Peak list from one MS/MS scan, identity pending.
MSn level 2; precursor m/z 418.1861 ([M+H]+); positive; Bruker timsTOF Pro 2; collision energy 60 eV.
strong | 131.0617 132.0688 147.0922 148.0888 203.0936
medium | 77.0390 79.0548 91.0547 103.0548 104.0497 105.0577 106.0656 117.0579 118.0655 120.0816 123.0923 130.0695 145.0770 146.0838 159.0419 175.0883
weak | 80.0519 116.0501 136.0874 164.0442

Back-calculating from [M+H]+, 418.1861 - 1.0073 yields a neutral mass of 417.1788 Da.
Formula: C21H22F3N5O, +2.8 ppm, RDBE 12 (one of 117 candidates at 10 ppm).
Explaining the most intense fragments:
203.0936 C10H11N4O+, loss of C11H12F3N
159.0419 C8H6F3+, loss of C13H17N5O
103.0548 C8H7+, loss of C13H16F3N5O
91.0547 C7H7+, loss of C14H16F3N5O; benzyl/tropylium
77.0390 C6H5+, loss of C15H18F3N5O; phenyl
Observed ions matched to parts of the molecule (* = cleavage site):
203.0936 *C(=O)c1cc(-c2c(C)nn(C)c2C)n[nH]1
159.0419 *C(*)c1ccc(C(F)(F)F)cc1
77.0390 *c1ccc(*)cc1
We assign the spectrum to 1',3',5'-trimethyl-N-[(1r,3r)-3-[4-(trifluoromethyl)phenyl]cyclobutyl]-1H,1'H-[3,4'-bipyrazole]-5-carboxamide, formula C21H22F3N5O, SMILES O=C(NC1CC(c2ccc(C(F)(F)F)cc2)C1)c1cc(-c2c(C)nn(C)c2C)n[nH]1.
